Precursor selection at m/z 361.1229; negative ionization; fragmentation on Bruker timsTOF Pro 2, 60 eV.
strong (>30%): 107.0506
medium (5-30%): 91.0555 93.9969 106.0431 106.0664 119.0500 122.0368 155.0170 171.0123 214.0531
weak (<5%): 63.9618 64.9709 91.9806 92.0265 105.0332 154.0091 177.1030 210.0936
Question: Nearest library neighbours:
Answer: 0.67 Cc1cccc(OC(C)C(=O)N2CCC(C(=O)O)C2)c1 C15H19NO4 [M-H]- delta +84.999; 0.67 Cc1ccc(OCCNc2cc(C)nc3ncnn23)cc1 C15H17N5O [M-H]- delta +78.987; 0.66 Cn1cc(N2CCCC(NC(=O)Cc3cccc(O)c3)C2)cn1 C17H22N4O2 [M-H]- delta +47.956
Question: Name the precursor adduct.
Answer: [M-H]-
Question: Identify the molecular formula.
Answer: C18H22N2O4S
Question: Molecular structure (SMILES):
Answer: COc1ccc(C)cc1S(=O)(=O)N(C)CC(=O)Nc1ccc(C)cc1
Question: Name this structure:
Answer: 2-(N-methyl-2-methoxy-5-methylbenzenesulfonamido)-N-(4-methylphenyl)acetamide
